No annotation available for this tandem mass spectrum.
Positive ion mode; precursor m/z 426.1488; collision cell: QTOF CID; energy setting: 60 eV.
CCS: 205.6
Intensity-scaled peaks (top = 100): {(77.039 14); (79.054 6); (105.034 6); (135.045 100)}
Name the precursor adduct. [M+H]+
Assigned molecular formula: C22H23N3O4S
Groups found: amide; benzene ring; thiophene; pyrimidine
Which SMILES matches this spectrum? O=C(Cn1cnc2sccc2c1=O)N(Cc1ccc2c(c1)OCO2)C1CCCCC1
